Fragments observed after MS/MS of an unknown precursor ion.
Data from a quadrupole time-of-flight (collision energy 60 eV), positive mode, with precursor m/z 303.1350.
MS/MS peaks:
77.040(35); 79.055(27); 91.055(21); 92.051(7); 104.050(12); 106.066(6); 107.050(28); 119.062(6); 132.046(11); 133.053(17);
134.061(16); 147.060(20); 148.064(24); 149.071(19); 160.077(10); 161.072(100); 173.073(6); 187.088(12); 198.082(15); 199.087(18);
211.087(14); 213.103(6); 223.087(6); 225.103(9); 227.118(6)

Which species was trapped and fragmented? [M+H]+. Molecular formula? C16H18N2O4. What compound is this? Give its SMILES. Cc1ccc2oc(N3CC4COCCC4(C(=O)O)C3)nc2c1.
